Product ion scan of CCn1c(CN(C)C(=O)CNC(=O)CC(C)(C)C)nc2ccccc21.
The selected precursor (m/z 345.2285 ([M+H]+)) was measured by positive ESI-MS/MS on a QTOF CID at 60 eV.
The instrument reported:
strong (>30%): 159.0923
medium (5-30%): 91.0550 92.0505 118.0659 119.0617 131.0613 147.0926
weak (<5%): 104.0501 117.0582 133.0762 144.0688
